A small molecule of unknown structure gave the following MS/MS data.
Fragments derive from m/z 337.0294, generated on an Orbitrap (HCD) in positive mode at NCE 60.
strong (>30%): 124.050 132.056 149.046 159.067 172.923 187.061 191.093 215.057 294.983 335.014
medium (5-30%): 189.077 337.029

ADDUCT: [M+H]+
FORMULA: C13H13BrN4O2
SMILES: O=C(Nc1cnc(N2CCCC2)nc1)c1ccc(Br)o1
